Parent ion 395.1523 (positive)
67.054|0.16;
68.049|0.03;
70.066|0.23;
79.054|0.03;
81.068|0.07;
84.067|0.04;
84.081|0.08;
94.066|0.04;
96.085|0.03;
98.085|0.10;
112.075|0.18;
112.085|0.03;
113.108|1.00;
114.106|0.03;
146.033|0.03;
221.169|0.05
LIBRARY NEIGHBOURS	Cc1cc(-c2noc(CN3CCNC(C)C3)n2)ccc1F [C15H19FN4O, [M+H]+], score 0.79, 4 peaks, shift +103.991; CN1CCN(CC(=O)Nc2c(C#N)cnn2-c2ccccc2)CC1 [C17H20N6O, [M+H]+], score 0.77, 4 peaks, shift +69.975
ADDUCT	[M+Na]+
FORMULA	C19H24N4O2S
PRECURSOR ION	C19H24N4NaO2S+
NAME	2-(cyclopent-2-en-1-yl)-1-(4-{1-[3-(thiophen-2-yl)-1,2,4-oxadiazol-5-yl]ethyl}piperazin-1-yl)ethan-1-one
SMILES	CC(c1nc(-c2cccs2)no1)N1CCN(C(=O)CC2C=CCC2)CC1
INSTRUMENT	Bruker timsTOF Pro 2
COLLISION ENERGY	60 eV
CCS	185.7
